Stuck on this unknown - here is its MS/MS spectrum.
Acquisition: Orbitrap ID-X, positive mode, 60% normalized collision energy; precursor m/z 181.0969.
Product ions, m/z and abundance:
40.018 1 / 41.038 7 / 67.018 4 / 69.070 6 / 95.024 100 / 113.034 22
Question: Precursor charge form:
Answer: [M+H]+
Question: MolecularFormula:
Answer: C9H12N2O2
Question: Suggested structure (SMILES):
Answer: O=C(O)c1ccnn1C1CCCC1
